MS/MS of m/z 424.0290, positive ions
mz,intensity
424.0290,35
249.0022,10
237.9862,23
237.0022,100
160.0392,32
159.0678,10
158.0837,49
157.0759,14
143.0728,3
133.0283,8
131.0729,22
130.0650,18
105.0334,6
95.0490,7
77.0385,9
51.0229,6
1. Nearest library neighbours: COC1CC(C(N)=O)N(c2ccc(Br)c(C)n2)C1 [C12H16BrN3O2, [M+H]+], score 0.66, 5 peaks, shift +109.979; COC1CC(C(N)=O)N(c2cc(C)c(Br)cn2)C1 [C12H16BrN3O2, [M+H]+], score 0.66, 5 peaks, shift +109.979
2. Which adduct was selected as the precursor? [M+H]+
3. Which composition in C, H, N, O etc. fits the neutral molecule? C20H14BrN3O3
4. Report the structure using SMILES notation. Cc1cc(NC(=O)CN2C(=O)c3ccccc3C2=O)c2cc(Br)ccc2n1
5. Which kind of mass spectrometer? Orbitrap ID-X, MSn scans merged into one pseudo-MS2
6. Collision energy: NCE 20/40/45/60 merged
